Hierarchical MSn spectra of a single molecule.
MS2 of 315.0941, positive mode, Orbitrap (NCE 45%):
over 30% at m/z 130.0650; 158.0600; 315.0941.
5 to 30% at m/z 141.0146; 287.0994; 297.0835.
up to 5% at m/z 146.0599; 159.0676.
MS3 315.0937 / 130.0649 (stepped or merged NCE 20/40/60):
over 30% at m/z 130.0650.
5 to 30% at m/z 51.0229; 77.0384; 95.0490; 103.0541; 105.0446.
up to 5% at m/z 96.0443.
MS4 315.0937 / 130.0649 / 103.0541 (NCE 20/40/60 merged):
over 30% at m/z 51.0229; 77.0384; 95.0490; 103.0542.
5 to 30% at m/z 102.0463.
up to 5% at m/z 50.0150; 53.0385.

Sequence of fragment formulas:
C17H13F2N2O2+, minus C8H5F2NO2 gives C9H8N+, minus CHN gives C8H7+
1. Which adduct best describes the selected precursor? [M+H]+
2. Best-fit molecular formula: C17H12F2N2O2
3. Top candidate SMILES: O=C(NCc1ccc(-c2ccoc2)nc1)c1c(F)cccc1F
